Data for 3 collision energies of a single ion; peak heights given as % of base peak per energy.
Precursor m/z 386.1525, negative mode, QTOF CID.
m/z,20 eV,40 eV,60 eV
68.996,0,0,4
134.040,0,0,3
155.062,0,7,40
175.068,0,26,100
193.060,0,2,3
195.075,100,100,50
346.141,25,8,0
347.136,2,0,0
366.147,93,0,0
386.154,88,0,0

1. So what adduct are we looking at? [M-H]-
2. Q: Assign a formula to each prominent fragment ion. 366.147 C18H22F2N3OS-, 346.141 C18H21FN3OS-, 175.068 C10H8FN2-
3. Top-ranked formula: C18H24F3N3OS
4. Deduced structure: CSC1CCCC(NC(=O)C2CCc3nc(C)nc(C(F)(F)F)c3C2)C1
5. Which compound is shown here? 2-methyl-N-[3-(methylsulfanyl)cyclohexyl]-4-(trifluoromethyl)-5,6,7,8-tetrahydroquinazoline-6-carboxamide
